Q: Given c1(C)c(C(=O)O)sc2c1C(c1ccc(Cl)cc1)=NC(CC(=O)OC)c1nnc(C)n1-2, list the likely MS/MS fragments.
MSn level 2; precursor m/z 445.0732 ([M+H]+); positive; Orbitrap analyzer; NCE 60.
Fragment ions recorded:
138.9943 621
168.9954 907
248.0491 500 C11H10N3O2S+
268.0309 999
291.0706 391 C16H11N4S+
302.9998 466
371.0378 413 C17H12ClN4O2S+
372.0452 426
